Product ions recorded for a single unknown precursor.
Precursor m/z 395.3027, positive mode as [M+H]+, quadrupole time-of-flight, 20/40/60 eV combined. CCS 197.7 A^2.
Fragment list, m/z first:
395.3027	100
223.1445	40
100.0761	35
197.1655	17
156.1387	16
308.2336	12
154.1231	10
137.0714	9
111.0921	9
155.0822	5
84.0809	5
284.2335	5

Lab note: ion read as [M+H]+, so M = 395.3027 - 1.0073 = 394.2954 Da.
Q: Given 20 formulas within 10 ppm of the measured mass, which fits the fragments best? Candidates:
C21H38N4O3 +2.6 ppm, 100%
C16H39ClN8O +4.8 ppm, 67%
C17H34N10O +9.4 ppm, 72%
With C21H38N4O3, the peak at m/z 155.0822 becomes C7H11N2O2+; with C17H34N10O it stays unassigned.
With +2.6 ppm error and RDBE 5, C21H38N4O3 fits the fragments better than the alternatives.
Sub-formulas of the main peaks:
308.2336 C17H30N3O2+, loss of morpholine (C4H9NO)
223.1445 C12H19N2O2+, loss of C9H20N2O
197.1655 C11H21N2O+, loss of C10H18N2O2
156.1387 C9H18NO+, loss of C12H21N3O2
154.1231 C9H16NO+, loss of C12H23N3O2
137.0714 C7H9N2O+, loss of C14H30N2O2
100.0761 C5H10NO+, loss of C16H29N3O2; methylene-morpholinium
Compound: CC(C)C(CN1CCOCC1)NC(=O)C1CCCN(C(=O)NC2CCCC2)C1; Formula: C21H38N4O3
